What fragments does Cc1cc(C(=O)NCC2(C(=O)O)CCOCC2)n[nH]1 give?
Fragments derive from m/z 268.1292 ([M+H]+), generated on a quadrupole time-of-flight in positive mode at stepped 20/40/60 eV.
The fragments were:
mz = 97.065 | i = 15
mz = 109.040 | i = 100
mz = 126.067 | i = 12
mz = 138.067 | i = 11
mz = 192.114 | i = 15
mz = 204.114 | i = 4
mz = 222.124 | i = 39
mz = 250.119 | i = 25
